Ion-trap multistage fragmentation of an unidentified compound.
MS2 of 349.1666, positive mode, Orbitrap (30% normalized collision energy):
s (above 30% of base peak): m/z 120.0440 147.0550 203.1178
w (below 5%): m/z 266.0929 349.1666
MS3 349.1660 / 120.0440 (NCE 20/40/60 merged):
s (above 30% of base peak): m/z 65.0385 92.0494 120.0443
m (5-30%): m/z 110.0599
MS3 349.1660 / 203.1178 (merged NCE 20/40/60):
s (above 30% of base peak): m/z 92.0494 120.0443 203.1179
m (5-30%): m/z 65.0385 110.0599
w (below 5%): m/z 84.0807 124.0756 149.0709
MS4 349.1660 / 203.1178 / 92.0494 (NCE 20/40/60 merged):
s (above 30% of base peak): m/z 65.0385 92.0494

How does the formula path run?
C20H21N4O2+, minus C13H15N3O gives C7H6NO+
C20H21N4O2+, minus C8H6N2O gives C12H15N2O+, minus C6H9NO gives C6H6N+
Ion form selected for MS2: [M+H]+. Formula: C20H20N4O2. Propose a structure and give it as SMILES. Cc1ccncc1C(=O)N1CCC(n2cnc3ccccc3c2=O)CC1.
